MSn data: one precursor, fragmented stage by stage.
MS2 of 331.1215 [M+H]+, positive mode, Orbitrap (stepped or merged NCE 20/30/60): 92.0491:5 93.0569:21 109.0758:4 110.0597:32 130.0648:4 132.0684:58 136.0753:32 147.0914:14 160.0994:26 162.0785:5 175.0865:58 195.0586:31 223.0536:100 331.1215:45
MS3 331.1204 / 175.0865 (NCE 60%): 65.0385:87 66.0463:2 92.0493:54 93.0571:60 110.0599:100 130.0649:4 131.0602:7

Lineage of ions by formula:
C16H19N4O2S+, minus C6H8N2OS gives C10H11N2O+
{"formula": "C16H18N4O2S", "smiles": "Cc1nc2n(c(=O)c1C)C(CC(=O)NCc1ccccn1)CS2"}
